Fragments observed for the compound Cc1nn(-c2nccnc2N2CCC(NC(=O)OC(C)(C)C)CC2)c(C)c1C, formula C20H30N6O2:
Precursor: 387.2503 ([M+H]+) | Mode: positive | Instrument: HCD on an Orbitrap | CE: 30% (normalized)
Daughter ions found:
peak_mz, Relative intensity
287.1978, 100
270.1711, 70
216.1241, 10
331.1878, 5
57.0695, 3
313.1766, 2
